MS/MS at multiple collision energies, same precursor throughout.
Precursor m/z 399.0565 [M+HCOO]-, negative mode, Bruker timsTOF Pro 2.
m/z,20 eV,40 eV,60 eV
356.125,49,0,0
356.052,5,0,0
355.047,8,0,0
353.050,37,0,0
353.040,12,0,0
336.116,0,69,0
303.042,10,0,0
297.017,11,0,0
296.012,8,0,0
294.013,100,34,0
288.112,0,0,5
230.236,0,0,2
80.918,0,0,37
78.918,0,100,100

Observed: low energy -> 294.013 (C13H13BrNO2-) base peak; high energy -> 78.918 (Br-) base peak.
Can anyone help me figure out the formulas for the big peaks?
353.050 C15H18BrN2O3-, 294.013 C13H13BrNO2-, 78.918 Br-
Which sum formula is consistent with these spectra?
C15H19BrN2O3
Identify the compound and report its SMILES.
Cc1c(Br)cccc1C(=O)N1CCCC(O)(CC(N)=O)C1
